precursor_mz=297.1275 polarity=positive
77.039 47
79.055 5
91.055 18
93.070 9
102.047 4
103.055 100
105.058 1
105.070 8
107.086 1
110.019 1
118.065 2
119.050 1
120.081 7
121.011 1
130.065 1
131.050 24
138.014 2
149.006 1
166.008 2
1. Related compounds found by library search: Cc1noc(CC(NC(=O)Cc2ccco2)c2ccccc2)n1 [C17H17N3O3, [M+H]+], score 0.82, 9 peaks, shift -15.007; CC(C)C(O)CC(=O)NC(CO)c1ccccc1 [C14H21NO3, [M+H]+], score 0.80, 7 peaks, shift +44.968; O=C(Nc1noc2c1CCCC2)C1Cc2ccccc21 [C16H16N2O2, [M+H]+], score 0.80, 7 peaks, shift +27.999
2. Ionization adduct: [M+H]+
3. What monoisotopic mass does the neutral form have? 296.1195
4. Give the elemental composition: C14H20N2O3S
5. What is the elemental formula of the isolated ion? C14H21N2O3S+
6. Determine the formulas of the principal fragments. 131.050 C9H7O+, 120.081 C8H10N+, 105.070 C8H9+, 103.055 C8H7+, 102.047 C8H6+, 77.039 C6H5+
7. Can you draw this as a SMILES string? Cc1cc(C)c(S(N)(=O)=O)cc1C(=O)NCC1CCC1
8. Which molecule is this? N-(cyclobutylmethyl)-2,4-dimethyl-5-sulfamoylbenzamide
9. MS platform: Bruker timsTOF Pro 2
10. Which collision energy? 60 eV
